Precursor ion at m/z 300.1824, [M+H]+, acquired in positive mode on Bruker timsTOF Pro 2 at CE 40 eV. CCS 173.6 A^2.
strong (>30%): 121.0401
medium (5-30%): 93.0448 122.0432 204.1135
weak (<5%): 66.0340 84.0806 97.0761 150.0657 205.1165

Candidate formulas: C16H21N5O (+1.7 ppm), C15H26ClN3O (-4.4 ppm), C15H25NO5 (+6.2 ppm); 17 CHNOPSFCl formulas within 10 ppm. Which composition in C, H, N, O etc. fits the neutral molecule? C16H21N5O. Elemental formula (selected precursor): C16H22N5O+. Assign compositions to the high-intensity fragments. 204.1135 C11H14N3O+, 121.0401 C6H5N2O+, 97.0761 C5H9N2+, 93.0448 C5H5N2+, 66.0340 C4H4N+. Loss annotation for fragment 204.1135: C5H8N2. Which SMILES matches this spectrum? CCc1nccn1C1CCCN(C(=O)c2cncnc2C)C1.
